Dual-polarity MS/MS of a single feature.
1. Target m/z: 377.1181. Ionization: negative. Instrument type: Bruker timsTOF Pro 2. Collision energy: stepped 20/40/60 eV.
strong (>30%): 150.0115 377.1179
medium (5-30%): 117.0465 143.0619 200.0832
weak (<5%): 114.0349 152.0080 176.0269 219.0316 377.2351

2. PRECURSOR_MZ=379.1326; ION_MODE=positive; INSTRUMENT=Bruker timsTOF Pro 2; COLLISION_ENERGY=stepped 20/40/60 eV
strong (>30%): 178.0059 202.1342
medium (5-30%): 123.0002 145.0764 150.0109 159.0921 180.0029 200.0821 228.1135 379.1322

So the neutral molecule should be 378.1254 from 377.1181 as [M-H]-; 378.1253 from 379.1326 as [M+H]+.
Suggest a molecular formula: C21H19ClN4O
Top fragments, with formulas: from the [M+H]+ precursor, 228.1135 C13H14N3O+; 202.1342 C12H16N3+; 178.0059 C9H5ClNO+; 150.0109 C8H5ClN+; 145.0764 C9H9N2+
Can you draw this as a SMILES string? N#Cc1ccccc1N1CCCN(C(=O)c2cc3cc(Cl)ccc3[nH]2)CC1
What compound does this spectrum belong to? 2-[4-(5-chloro-1H-indole-2-carbonyl)-1,4-diazepan-1-yl]benzonitrile
